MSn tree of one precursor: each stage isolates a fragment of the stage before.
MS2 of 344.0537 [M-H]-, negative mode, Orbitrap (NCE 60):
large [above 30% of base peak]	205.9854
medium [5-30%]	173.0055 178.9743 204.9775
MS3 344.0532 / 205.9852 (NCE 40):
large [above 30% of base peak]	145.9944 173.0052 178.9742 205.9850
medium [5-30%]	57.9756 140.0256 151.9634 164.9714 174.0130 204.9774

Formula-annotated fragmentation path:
C16H14N3O2S2-, minus C8H10O2 gives C8H4N3S2-
Elemental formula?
C16H15N3O2S2
Structure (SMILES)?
c1cc2nc(NC(=O)C3OCC4CCCC43)sc2c2ncsc12
